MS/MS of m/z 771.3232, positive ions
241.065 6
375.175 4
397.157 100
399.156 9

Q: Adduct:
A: [2M+Na]+
Q: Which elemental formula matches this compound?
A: C20H26N2O3S
Q: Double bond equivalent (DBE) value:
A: 9
Q: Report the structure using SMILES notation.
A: Cc1cc(C)c(C)c(S(=O)(=O)NC(C(=O)N(C)C)c2ccccc2)c1C
Q: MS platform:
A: Bruker timsTOF Pro 2
Q: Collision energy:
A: 40 eV
Q: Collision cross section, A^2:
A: 273.6
